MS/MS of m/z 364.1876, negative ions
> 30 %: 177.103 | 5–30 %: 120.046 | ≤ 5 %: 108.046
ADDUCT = [M+HCOO]-
CANDIDATE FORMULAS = C17H25N3O3 (-0.6 ppm), C10H25N9OS (-2.8 ppm), C13H29N5S2 (+9.3 ppm); 16 CHNOPSFCl formulas within 10 ppm
FORMULA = C17H25N3O3
SMILES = CC1(C)OCCC1NC(=O)N1CCN(c2cccc(O)c2)CC1
NAME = N-(2,2-dimethyloxolan-3-yl)-4-(3-hydroxyphenyl)piperazine-1-carboxamide
INSTRUMENT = Bruker timsTOF Pro 2
COLLISION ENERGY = 40 eV
CCS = 183.6
